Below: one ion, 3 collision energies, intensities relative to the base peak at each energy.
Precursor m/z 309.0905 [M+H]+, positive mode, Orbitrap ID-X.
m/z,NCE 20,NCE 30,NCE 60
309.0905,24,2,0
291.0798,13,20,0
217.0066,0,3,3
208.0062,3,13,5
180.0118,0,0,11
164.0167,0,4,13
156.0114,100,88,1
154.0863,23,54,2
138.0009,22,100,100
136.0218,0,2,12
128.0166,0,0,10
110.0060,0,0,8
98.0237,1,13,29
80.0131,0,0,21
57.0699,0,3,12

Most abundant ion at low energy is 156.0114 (C6H6NO2S+); at high energy it is 138.0009 (C6H4NOS+).
MS2 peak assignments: 291.0798 C14H15N2O3S+, 208.0062 C9H6NO3S+, 180.0118 C8H6NO2S+, 164.0167 C8H6NOS+, 156.0114 C6H6NO2S+, 154.0863 C8H12NO2+, 138.0009 C6H4NOS+, 136.0218 C7H6NS+. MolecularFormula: C14H16N2O4S. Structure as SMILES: CCCCN1C(=O)CC(Sc2ncccc2C(=O)O)C1=O.
